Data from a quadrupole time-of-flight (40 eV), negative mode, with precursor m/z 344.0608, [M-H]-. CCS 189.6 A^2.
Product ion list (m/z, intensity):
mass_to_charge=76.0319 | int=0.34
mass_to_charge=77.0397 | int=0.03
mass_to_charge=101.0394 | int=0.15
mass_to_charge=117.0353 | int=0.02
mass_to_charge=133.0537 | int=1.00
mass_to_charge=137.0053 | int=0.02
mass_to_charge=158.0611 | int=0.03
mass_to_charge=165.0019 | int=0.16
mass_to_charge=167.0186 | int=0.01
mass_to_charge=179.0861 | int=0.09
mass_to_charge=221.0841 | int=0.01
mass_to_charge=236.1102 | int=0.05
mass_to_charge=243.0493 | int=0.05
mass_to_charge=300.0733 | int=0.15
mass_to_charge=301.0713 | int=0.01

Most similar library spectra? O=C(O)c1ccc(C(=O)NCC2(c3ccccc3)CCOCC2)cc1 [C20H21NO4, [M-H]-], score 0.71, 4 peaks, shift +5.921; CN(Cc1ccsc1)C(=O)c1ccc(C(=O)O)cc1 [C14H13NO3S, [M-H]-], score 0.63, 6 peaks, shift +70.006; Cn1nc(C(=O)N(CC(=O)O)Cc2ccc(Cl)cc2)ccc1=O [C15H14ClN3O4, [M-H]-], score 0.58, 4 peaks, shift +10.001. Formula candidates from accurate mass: C11H14F3NO8 (+2.7 ppm), C17H15NO5S (+2.8 ppm), C17H16ClN3OS (-6.3 ppm), C10H17F6NOS2 (+7.2 ppm); 93 CHNOPSFCl formulas within 10 ppm. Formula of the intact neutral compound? C17H15NO5S. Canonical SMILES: CN(C(=O)c1ccc(C(=O)O)cc1)C1CS(=O)(=O)c2ccccc21. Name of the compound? 4-[(1,1-dioxo-2,3-dihydro-1lambda6-benzothiophen-3-yl)(methyl)carbamoyl]benzoic acid.
